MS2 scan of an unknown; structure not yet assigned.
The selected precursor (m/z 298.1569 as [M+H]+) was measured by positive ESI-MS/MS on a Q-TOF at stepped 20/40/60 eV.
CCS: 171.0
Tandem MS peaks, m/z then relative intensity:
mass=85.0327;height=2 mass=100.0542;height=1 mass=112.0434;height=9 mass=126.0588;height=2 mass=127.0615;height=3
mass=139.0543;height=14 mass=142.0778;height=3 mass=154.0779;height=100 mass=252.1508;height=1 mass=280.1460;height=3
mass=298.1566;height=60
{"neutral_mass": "297.1489", "precursor_ion": "C14H21FN3O3+", "fragments": "280.1460 C14H19FN3O2+; 154.0779 C7H9FN3+; 112.0434 C5H5FN2+", "neutral_losses": "H2O (water) to 280.1460", "formula": "C14H20FN3O3", "rdbe": "6", "groups": "carboxylic acid; aniline nitrogen; pyrimidine; aryl fluoride", "smiles": "CCc1ncnc(NCC(C(=O)O)C2CCOCC2)c1F", "name": "3-[(6-ethyl-5-fluoropyrimidin-4-yl)amino]-2-(oxan-4-yl)propanoic acid"}
